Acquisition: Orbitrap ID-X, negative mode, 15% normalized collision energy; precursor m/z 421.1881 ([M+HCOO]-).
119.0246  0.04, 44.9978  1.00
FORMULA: C22H24N4O2
PRECURSOR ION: C23H25N4O4-
FRAGMENTS: 119.0246 C6H3N2O-
GROUPS: nitrile, urea, benzene ring, pyridine, pyrrolidine
SMILES: N#Cc1ccc(OC2CCN(C(=O)NC(c3ccccc3)C3CCC3)C2)nc1
